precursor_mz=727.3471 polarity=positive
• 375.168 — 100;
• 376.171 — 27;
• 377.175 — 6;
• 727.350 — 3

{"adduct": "[2M+Na]+", "formula": "C21H24N2O3", "precursor_ion": "C42H48N4NaO6+", "fragments": "375.168 C21H24N2NaO3+", "instrument": "Bruker timsTOF Pro 2", "collision_energy": "20 eV", "ccs": "281.7"}
